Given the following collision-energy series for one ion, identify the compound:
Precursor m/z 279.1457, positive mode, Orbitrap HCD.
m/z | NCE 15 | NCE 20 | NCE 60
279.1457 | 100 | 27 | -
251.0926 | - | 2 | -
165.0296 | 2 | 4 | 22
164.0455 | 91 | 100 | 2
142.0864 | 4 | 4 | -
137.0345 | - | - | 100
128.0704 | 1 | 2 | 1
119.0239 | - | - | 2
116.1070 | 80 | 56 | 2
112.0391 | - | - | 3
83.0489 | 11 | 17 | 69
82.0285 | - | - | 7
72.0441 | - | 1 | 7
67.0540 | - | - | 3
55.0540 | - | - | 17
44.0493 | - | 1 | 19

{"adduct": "[M+H]+", "formula": "C13H18N4O3", "smiles": "CN(CC1CCOC1)C(=O)Nc1cccc(C(N)=O)n1"}
